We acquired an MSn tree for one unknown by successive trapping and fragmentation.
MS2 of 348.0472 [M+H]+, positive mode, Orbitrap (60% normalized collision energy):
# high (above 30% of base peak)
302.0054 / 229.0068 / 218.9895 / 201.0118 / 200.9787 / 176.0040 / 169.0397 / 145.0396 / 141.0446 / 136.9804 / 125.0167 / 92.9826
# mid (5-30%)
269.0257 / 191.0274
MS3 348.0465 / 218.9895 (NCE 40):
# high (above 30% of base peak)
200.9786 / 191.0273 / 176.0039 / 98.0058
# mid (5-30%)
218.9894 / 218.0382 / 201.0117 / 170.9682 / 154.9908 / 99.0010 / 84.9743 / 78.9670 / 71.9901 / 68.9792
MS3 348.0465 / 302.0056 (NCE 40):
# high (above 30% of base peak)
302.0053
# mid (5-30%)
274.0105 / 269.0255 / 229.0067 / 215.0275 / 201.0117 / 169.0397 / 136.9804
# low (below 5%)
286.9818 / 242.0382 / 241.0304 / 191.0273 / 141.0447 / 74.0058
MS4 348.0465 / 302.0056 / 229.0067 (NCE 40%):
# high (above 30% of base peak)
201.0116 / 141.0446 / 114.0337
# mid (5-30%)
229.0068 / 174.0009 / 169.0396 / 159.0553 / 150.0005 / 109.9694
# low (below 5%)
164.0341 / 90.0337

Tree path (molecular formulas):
C15H14N3O3S2+, minus C2H6O gives C13H8N3O2S2+
- Molecular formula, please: C15H13N3O3S2
- Assigned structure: CCOC(=O)c1cnc(SC)nc1Sc1nc2ccccc2o1
